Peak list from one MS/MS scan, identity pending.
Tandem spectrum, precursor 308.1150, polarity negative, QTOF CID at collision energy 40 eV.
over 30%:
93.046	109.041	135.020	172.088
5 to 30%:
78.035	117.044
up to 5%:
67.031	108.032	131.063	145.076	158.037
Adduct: [M-H]-
Neutral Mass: 309.1226
Precursor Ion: C16H14N5O2-
Fragments: 172.088 C10H10N3-; 109.041 C5H5N2O-; 93.046 C5H5N2-
Formula: C16H15N5O2
Rdbe: 12
Groups: amide, phenol, pyridine, pyrazole
Smiles: O=C(Nc1cccnc1O)c1cnn(-c2ccccn2)c1CC
Name: 5-ethyl-N-(2-hydroxypyridin-3-yl)-1-(pyridin-2-yl)-1H-pyrazole-4-carboxamide
